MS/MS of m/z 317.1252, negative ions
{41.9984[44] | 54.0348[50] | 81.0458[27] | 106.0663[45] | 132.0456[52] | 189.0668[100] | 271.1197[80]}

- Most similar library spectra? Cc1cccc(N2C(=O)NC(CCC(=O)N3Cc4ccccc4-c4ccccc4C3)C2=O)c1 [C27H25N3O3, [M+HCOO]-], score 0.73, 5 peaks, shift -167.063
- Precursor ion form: [M+HCOO]-
- Formulas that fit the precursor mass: C10H21FO7 (-0.5 ppm), C14H24OS2 (+0.5 ppm), C11H20ClF3N2 (+1.1 ppm), C14H16N4O2 (-1.2 ppm), C6H18ClFN8O (-2.3 ppm); 11 CHNOPSFCl formulas within 5 ppm
- Formula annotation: C14H16N4O2
- Which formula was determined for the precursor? C15H17N4O4-
- Write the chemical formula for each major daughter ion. 271.1197 C14H15N4O2-, 189.0668 C10H9N2O2-, 132.0456 C8H6NO-, 106.0663 C7H8N-, 81.0458 C4H5N2-, 41.9984 CNO-
- Notable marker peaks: 41.9984 = cyanate
- Annotated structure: c1cc(C(=O)Nc2cc(C(=O)NC)ccc2C)n(C)n1
- Which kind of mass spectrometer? Orbitrap ID-X, MSn scans merged into one pseudo-MS2
- Collision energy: NCE 15/20/40/60 merged
